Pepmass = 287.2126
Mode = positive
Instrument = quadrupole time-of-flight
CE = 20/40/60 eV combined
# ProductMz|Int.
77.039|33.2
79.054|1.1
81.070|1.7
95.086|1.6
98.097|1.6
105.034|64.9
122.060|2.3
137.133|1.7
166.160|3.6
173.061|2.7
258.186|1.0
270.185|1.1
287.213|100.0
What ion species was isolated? [M+H]+. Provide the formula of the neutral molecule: C18H26N2O. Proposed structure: O=C(c1ccccc1)N1CCCCCC1C1CCNCC1.
